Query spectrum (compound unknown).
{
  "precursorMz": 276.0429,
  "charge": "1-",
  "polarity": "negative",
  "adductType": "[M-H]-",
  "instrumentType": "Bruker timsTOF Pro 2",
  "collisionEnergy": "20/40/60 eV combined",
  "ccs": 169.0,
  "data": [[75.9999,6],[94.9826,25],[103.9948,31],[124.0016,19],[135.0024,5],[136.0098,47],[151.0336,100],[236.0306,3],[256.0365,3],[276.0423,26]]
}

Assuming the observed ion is [M-H]-, M is 276.0429 + 1.0073 = 277.0502 Da.
Candidate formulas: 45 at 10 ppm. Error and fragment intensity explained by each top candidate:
C10H10F3N3OS +1.8 ppm, 100%
C8H12F4NO3P +3.9 ppm, 90%
C8H15F3NO2PS -4.1 ppm, 100%
C6H17FN3O2PS2 +6.5 ppm, 97%
Candidate C10H10F3N3OS preferred (+1.8 ppm, RDBE 6); candidates such as C8H15F3NO2PS achieve the same coverage only with more heteroatom kinds.
Major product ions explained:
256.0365 C10H8F2N3OS-, loss of hydrogen fluoride (FH)
151.0336 C7H7N2S-, loss of C3H2F3NO
136.0098 C6H4N2S-, loss of C4H5F3NO
135.0024 C6H3N2S-, loss of C4H6F3NO
124.0016 C3HF3NO-, loss of C7H8N2S
103.9948 C3F2NO-, loss of C7H9FN2S
75.9999 C2F2N-, loss of C8H9FN2OS
Fragment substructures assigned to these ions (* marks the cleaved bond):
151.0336 *c1cc2c(C)nn(C)c2s1
124.0016 *C(=O)NCC(F)(F)F
Compound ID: 1,3-dimethyl-N-(2,2,2-trifluoroethyl)-1H-thieno[2,3-c]pyrazole-5-carboxamide; molecular formula C10H10F3N3OS; SMILES Cc1nn(C)c2sc(C(=O)NCC(F)(F)F)cc12
